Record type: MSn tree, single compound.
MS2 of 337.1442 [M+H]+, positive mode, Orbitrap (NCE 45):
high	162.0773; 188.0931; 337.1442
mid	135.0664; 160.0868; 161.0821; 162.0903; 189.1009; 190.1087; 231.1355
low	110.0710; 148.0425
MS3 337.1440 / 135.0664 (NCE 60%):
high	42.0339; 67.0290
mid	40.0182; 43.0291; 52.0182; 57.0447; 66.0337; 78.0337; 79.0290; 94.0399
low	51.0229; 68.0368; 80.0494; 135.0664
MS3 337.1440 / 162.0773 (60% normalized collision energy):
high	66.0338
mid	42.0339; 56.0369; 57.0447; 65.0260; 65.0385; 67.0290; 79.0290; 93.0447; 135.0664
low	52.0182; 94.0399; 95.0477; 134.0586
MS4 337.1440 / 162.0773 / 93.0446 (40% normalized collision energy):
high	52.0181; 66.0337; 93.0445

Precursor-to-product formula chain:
C14H21N6O2S+, minus C8H14N2O2S gives C6H7N4+
C14H21N6O2S+, minus C7H13NO2S gives C7H8N5+
formula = C14H20N6O2S
smiles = Cc1nnc2ccc(N3CC(CN(C)S(=O)(=O)C4CC4)C3)nn12
